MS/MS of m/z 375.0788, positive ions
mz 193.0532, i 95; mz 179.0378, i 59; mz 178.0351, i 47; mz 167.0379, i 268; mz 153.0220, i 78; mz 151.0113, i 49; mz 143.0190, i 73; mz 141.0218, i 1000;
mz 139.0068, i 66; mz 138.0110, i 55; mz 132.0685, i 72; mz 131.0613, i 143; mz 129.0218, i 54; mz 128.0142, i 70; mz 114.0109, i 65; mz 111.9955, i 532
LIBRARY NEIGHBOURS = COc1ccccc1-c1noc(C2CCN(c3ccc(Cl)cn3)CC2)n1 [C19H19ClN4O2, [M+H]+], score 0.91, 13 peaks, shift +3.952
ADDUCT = [M+H]+
NEUTRAL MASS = 374.0701
CANDIDATE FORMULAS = C9H14F4N8S2 (-1.0 ppm), C18H16Cl2N4O (+3.8 ppm), C20H19ClO3S (-7.5 ppm), C16H20ClO6P (+7.8 ppm); 173 CHNOPSFCl formulas within 10 ppm
FORMULA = C18H16Cl2N4O
RDBE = 12
SMILES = C1(c2nc(-c3ccccc3Cl)no2)CCN(c2ccc(Cl)cn2)CC1
INSTRUMENT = Bruker timsTOF Pro 2
COLLISION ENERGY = 60 eV
